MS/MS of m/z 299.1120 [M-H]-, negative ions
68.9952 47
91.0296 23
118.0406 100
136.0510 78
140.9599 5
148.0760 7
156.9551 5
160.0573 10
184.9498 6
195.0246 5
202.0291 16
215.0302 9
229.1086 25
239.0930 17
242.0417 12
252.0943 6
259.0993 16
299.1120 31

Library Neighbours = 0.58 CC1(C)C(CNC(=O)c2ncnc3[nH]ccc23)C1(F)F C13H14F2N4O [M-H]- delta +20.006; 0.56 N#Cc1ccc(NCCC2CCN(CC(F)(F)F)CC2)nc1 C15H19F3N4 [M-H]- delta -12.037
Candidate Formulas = C13H15F3N4O (-1.7 ppm), C10H22ClFN4OS (+2.0 ppm), C12H19F3O5 (+2.7 ppm); 18 CHNOPSFCl formulas within 5 ppm
Formula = C13H15F3N4O
Fragments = 259.0993 C13H12FN4O-, 252.0943 C12H12F2N3O-, 242.0417 C9H5F3N4O-, 239.0930 C13H11N4O-, 229.1086 C12H13N4O-, 202.0291 C9H3FN4O-, 118.0406 C6H4N3-, 68.9952 CF3-
Groups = amide; pyridine; pyrazole; trifluoromethyl
Smiles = CC(C)(C)C(NC(=O)c1ccnc2[nH]ncc12)C(F)(F)F
Instrument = Orbitrap ID-X
Collision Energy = NCE 45
